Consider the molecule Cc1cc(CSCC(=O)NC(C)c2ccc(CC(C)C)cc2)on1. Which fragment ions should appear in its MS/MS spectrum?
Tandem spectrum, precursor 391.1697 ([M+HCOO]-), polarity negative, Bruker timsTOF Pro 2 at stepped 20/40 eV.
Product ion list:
MZ;int [%];Annotation
345.1649;100;C19H25N2O2S-
101.0079;16;C4H5OS-
248.1090;14;
218.1550;9;C14H20NO-
258.1451;8;
311.1745;8;
101.0049;7;
73.0119;6;C3H5S-
258.1508;5;
311.1876;2;
Collision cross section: 198.4
